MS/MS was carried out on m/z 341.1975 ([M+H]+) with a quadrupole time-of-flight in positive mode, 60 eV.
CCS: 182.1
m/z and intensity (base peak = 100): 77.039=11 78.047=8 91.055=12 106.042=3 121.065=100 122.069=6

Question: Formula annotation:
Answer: C19H24N4O2
Question: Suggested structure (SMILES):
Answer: COc1ccc(CN2CCCN(C(=O)c3cnc(C)cn3)CC2)cc1
